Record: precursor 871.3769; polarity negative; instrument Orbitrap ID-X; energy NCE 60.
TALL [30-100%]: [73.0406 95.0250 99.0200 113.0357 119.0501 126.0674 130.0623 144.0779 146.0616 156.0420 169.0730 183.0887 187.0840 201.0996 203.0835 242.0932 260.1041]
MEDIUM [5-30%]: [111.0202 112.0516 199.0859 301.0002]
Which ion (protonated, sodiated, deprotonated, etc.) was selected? [M-H]-
How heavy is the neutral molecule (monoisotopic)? 872.3817
Formula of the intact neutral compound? C42H52N10O11
Groups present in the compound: amide, phenol, alcohol, primary amine, benzene ring, indole
Assigned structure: O=C(NC(Cc1ccccc1)C(=O)NC(Cc1ccc(O)cc1)C(=O)NC(CO)C(=O)NC(Cc1c[nH]c2ccccc12)C(=O)NCC(N)=O)C(CO)NC(=O)C(C)NC(=O)CN
Name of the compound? Leucokinin VIII
